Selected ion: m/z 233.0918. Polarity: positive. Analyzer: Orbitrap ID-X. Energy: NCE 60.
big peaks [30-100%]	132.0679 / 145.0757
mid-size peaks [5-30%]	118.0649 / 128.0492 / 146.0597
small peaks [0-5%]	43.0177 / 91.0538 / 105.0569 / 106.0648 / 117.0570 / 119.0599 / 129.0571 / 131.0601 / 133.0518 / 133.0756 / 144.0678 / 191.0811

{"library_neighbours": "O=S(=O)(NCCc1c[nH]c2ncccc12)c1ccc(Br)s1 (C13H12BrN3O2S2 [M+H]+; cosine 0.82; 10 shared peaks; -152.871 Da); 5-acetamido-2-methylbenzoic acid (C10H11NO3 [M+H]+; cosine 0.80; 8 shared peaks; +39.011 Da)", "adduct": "[M+H]+", "formula": "C12H12N2O3", "fragments": "146.0597 C9H8NO+, 145.0757 C9H9N2+, 132.0679 C8H8N2+, 131.0601 C8H7N2+, 128.0492 C9H6N+, 118.0649 C8H8N+, 117.0570 C8H7N+", "smiles": "O=C(O)Cn1ccc2c(NC(C)=O)cccc21"}
